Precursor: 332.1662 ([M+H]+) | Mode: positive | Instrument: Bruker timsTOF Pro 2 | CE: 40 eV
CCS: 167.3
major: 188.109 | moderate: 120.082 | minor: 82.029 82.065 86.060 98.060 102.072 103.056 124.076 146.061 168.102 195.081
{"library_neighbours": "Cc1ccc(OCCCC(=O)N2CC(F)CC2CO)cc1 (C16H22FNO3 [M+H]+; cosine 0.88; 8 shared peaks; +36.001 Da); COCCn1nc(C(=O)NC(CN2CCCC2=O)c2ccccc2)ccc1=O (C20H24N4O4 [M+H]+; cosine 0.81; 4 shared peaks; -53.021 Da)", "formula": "C19H22FNO3", "smiles": "O=C(CCCOc1cccc2ccccc12)N1CC(F)CC1CO", "name": "1-[4-fluoro-2-(hydroxymethyl)pyrrolidin-1-yl]-4-(naphthalen-1-yloxy)butan-1-one"}
